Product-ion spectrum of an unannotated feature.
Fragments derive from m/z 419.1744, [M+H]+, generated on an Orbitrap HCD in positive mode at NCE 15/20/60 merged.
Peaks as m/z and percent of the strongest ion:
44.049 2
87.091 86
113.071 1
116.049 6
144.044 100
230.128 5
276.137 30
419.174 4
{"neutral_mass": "418.1675", "precursor_ion": "C20H27N4O4S+", "formula": "C20H26N4O4S", "smiles": "COC(=O)C(CCSC)NC(=O)N1CCN(C(=O)c2c[nH]c3ccccc23)CC1"}
